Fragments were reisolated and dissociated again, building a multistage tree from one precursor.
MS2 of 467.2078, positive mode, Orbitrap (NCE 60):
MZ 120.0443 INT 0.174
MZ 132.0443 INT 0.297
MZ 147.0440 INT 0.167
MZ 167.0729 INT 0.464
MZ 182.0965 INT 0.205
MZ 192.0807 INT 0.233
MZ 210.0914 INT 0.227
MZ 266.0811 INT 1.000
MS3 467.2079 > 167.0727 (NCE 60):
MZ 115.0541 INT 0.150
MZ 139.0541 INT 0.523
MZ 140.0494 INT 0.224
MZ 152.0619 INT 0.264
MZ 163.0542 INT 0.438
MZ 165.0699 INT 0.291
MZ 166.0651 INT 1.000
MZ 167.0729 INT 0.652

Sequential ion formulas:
C28H27N4O3+ -(C16H18N3O3)-> C12H9N+
- PRECURSOR_TYPE: [M+H]+
- what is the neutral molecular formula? C28H26N4O3
- Tentative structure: O=C(Nc1cccc(C(=O)N2CCC(c3c[nH]c4ncccc34)CC2)c1)C1Cc2ccccc2O1
